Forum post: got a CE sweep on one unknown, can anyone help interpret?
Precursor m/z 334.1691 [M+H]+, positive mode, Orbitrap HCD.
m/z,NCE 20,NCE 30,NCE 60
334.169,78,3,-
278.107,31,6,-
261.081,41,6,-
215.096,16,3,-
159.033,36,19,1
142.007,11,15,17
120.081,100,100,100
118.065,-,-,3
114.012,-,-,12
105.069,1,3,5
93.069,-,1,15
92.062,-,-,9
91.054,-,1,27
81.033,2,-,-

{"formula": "C16H23N5OS", "smiles": "Cc1ccc(CNn2cnnc2SCC(=O)NC(C)(C)C)cc1"}
